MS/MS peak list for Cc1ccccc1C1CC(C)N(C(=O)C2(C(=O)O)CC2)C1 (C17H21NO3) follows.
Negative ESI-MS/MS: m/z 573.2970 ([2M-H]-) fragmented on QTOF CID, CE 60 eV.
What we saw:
84.0443|16
124.0759|100
131.0867|33
145.1007|94
242.1545|20
Ion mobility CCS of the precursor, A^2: 231.1
